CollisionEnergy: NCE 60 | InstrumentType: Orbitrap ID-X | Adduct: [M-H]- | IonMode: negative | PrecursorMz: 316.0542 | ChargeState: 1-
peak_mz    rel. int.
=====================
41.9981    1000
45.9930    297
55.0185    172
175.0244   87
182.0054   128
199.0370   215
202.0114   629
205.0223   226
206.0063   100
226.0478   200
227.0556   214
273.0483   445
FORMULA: C12H10F3N3O4
SMILES: CC1(C)NC(=O)N(c2ccc([N+](=O)[O-])c(C(F)(F)F)c2)C1=O
NAME: nilutamide
